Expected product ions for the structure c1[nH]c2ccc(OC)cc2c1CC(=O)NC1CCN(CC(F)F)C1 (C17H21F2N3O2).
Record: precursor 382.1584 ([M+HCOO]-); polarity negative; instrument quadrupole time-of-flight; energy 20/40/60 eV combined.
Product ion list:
- big peaks: 336.152,321.130
- mid-size peaks: 145.053,144.045
CCS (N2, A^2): 258.5
